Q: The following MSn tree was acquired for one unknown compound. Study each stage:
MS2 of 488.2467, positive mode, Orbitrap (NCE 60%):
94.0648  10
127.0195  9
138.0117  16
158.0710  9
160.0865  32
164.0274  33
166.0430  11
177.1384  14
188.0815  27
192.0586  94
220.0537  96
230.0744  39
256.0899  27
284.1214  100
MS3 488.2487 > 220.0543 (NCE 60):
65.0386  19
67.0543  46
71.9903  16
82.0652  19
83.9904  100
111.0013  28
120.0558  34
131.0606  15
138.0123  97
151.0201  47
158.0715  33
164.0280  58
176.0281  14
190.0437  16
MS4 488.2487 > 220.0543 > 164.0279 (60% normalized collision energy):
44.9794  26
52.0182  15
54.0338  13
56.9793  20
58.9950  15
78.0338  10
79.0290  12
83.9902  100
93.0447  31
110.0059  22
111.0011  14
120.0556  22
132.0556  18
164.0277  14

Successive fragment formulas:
C28H34N5OS+ -(C18H24N2)-> C10H10N3OS+ -(C3H4O)-> C7H6N3S+
Question: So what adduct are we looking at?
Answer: [M+H]+
Question: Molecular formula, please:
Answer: C28H33N5OS
Question: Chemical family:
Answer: Organoheterocyclic compounds > Diazinanes > Piperazines
Question: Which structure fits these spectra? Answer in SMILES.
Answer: Cc1ccc(Sc2nccnc2N2CCCC(C(=O)N3CCN(c4cccc(C)c4)CC3)C2)cc1
Question: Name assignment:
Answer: 2-{3-[4-(3-METHYLPHENYL)PIPERAZINE-1-CARBONYL]PIPERIDIN-1-YL}-3-[(4-METHYLPHENYL)SULFANYL]PYRAZINE
